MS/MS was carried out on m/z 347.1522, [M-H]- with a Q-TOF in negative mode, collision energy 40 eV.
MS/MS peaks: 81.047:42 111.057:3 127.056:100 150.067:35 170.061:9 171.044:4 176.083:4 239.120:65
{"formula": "C20H20N4O2", "smiles": "Cc1nc(C(=O)N2CCN(C(=O)c3cccc4ccccc34)CC2)c[nH]1", "name": "1-(2-methyl-1H-imidazole-4-carbonyl)-4-(naphthalene-1-carbonyl)piperazine"}
